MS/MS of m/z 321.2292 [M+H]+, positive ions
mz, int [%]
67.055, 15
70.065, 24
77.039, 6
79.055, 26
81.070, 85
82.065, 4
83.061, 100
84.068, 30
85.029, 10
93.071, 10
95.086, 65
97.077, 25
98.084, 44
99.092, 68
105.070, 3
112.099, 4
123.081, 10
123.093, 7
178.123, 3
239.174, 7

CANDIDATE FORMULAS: C10H28N10S (0.0 ppm), C17H28N4O2 (+2.2 ppm), C16H32O6 (+6.4 ppm), C12H26F2N8 (-9.1 ppm), C15H27F3N4 (+9.8 ppm); 12 CHNOPSFCl formulas within 10 ppm
FORMULA: C17H28N4O2
FRAGMENTS: 99.092 C5H11N2+; 83.061 C4H7N2+; 81.070 C6H9+
SMILES: CC1CCC(CCC(=O)N2CCN(C)C(c3nccn3C)C2)O1
NAME: 1-[4-methyl-3-(1-methyl-1H-imidazol-2-yl)piperazin-1-yl]-3-(5-methyloxolan-2-yl)propan-1-one
INSTRUMENT: Bruker timsTOF Pro 2
COLLISION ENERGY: 60 eV
CCS: 171.2
